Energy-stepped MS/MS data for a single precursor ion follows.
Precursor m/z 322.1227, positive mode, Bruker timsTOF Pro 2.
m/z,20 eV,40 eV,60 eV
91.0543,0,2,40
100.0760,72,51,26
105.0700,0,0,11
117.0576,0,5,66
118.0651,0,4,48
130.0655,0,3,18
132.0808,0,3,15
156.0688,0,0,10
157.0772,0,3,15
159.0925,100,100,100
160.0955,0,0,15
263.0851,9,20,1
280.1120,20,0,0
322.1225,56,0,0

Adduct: [M+H]+
Fragments: 280.1120 C13H18N3O2S+, 263.0851 C13H15N2O2S+, 159.0925 C10H11N2+, 157.0772 C10H9N2+, 100.0760 C5H10NO+, 91.0543 C7H7+
Formula: C15H19N3O3S
Smiles: O=S(=O)(CCCNC(C)=O)c1nccn1-c1ccccc1C
